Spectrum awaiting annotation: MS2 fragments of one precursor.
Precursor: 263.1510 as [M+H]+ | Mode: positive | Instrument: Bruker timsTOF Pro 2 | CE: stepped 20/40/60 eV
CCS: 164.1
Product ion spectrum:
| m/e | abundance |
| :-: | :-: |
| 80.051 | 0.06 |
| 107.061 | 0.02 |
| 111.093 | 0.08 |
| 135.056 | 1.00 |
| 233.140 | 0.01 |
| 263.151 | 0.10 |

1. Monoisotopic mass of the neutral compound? 262.1430
2. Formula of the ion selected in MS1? C13H19N4O2+
3. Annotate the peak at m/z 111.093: C6H11N2+
4. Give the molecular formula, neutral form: C13H18N4O2
5. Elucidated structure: CCC(=O)N1CCN(C(=O)c2cnn3c2CCC3)C1
6. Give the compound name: 1-(3-{4H,5H,6H-pyrrolo[1,2-b]pyrazole-3-carbonyl}imidazolidin-1-yl)propan-1-one
